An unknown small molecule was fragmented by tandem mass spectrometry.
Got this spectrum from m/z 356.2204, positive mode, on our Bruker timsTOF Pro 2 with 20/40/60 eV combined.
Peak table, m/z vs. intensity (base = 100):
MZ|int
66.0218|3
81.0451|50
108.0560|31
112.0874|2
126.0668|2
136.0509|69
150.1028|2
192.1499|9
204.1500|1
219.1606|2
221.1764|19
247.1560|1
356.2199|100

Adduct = [M+H]+
Fragments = 136.0509 C6H6N3O+, 108.0560 C5H6N3+, 81.0451 C4H5N2+
Formula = C18H25N7O
Groups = amide, aniline nitrogen, pyrrolidine
Smiles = CNc1cnc(C(=O)N2CC(c3nc(C(C)C)n[nH]3)C(C3CC3)C2)cn1
